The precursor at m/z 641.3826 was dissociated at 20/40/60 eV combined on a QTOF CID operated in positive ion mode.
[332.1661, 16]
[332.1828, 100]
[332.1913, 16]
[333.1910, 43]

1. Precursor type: [2M+Na]+
2. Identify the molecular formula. C18H23N5
3. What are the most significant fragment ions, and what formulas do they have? 332.1828 C18H23N5Na+
